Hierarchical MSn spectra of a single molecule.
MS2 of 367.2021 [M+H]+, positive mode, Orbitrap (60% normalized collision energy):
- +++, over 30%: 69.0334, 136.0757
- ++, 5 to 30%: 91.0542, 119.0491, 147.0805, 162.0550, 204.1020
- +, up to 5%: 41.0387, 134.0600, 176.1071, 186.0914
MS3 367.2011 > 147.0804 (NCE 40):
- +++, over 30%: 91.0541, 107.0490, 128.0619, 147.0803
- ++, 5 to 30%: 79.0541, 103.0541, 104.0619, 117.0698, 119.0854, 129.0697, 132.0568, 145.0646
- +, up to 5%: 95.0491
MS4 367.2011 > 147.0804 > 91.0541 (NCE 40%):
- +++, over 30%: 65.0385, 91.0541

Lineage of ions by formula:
C22H27N2O3+ -(C12H16N2O2)-> C10H11O+ -(C3H4O)-> C7H7+
Q: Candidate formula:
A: C22H26N2O3
Q: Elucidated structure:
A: CCC1Oc2cc(C(C)NCCc3ccc4c(c3)CCO4)ccc2NC1=O
